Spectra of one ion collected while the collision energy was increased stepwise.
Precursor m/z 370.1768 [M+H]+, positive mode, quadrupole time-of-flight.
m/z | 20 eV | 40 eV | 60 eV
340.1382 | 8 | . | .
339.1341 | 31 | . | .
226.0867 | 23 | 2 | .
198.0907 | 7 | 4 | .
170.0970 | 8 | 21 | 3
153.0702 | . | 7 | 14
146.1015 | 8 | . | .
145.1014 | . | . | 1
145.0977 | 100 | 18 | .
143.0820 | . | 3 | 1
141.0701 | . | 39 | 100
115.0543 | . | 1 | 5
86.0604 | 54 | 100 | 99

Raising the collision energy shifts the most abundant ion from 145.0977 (C6H13N2O2+) to 141.0701 (C11H9+).
FRAGMENTS: 339.1341 C19H19N2O4+, 226.0867 C14H12NO2+, 170.0970 C12H12N+, 153.0702 C12H9+, 145.0977 C6H13N2O2+, 141.0701 C11H9+, 86.0604 C4H8NO+
FORMULA: C20H23N3O4
SMILES: CNC(=O)C1COCCN1C(=O)CNC(=O)Cc1cccc2ccccc12
